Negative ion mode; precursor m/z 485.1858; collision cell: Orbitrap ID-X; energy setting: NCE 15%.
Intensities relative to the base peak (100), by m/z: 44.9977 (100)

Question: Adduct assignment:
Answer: [M+HCOO]-
Question: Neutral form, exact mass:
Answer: 440.1860
Question: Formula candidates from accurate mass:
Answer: C15H32N6O5S2 (+0.1 ppm), C16H22F6N8 (+1.0 ppm), C17H34Cl2N6OS (-3.6 ppm), C23H25FN4O4 (+3.7 ppm), C13H29N8O7P (-4.7 ppm); 85 CHNOPSFCl formulas within 5 ppm
Question: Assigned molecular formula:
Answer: C23H25FN4O4
Question: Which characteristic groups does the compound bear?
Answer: amide, methoxy, benzene ring, pyridine, piperidine, pyrazole
Question: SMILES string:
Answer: COc1cc(OC)cc(C2(F)CCN(C(=O)c3ccc(=O)n(-c4cnn(C)c4)c3)CC2)c1
